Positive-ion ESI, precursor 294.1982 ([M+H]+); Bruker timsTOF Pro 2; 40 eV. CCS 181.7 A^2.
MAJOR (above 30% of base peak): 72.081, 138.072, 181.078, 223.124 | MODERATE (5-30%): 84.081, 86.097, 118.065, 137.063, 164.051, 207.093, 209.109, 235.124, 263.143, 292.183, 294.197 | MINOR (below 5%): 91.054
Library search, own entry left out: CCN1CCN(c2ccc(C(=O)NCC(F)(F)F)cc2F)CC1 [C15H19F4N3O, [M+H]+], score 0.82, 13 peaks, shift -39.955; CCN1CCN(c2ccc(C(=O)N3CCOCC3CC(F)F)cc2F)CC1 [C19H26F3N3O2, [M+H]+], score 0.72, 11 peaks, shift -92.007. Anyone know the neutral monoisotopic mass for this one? 293.1903. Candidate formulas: C16H24FN3O (+2.0 ppm), C14H29FNO2P (-3.7 ppm), C19H23N3 (+5.9 ppm), C9H21F2N9 (+7.2 ppm), C11H27N5O2S (+8.1 ppm); 10 CHNOPSFCl formulas within 10 ppm. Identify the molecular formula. C16H24FN3O. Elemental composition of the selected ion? C16H25FN3O+. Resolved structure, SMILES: CCN1CCN(c2ccc(C(=O)NC(C)C)cc2F)CC1.
